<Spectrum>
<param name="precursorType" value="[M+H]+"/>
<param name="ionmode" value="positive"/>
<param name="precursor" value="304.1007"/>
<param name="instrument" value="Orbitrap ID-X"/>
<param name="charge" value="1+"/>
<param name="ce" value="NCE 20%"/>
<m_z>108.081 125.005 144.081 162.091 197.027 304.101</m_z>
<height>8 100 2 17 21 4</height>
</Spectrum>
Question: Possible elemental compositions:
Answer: C9H17N7OS2 (-0.6 ppm), C7H19FN5O3PS (+1.3 ppm), C10H23Cl2N3OS (-1.5 ppm), C16H17NO3S (+1.7 ppm), C8H21N3O5S2 (+3.8 ppm); 19 CHNOPSFCl formulas within 5 ppm
Question: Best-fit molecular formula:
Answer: C16H17NO3S
Question: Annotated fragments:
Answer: 197.027 C9H9O3S+, 162.091 C10H12NO+, 125.005 C6H5OS+
Question: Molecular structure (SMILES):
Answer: Cc1ccccc1NC(=O)CCS(=O)(=O)c1ccccc1
Question: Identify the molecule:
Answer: 3-(benzenesulfonyl)-N-(2-methylphenyl)propanamide
